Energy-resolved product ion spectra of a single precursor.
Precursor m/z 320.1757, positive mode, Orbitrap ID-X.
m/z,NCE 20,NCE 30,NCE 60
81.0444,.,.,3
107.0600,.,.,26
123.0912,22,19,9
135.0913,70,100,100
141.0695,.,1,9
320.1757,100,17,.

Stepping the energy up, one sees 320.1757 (C20H22N3O+) lose its lead to 135.0913 (C8H11N2+).
- Which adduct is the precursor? [M+H]+
- Top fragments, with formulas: 135.0913 C8H11N2+, 123.0912 C7H11N2+, 107.0600 C6H7N2+
- Give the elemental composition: C20H21N3O
- Resolved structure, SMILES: O=C(Cc1cccc2ccccc12)NCc1cnn2c1CCCC2
